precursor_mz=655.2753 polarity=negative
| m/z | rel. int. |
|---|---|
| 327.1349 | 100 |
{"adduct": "[2M-H]-", "formula": "C18H20N2O4", "instrument": "Bruker timsTOF Pro 2", "collision_energy": "20 eV", "ccs": "244.6"}
